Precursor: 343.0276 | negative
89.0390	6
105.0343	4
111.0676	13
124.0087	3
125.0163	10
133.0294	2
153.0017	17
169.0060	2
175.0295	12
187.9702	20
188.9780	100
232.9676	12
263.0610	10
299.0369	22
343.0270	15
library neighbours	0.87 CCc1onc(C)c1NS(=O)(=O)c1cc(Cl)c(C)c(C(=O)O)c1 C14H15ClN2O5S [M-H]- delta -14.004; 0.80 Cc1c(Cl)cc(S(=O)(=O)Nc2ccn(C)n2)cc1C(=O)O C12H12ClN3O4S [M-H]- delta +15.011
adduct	[M-H]-
formula	C12H13ClN4O4S
smiles	Cc1c(Cl)cc(S(=O)(=O)Nc2nnn(C)c2C)cc1C(=O)O
name	3-chloro-5-[(1,5-dimethyl-1H-1,2,3-triazol-4-yl)sulfamoyl]-2-methylbenzoic acid
instrument	Bruker timsTOF Pro 2
collision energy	20/40/60 eV combined
ccs	166.4
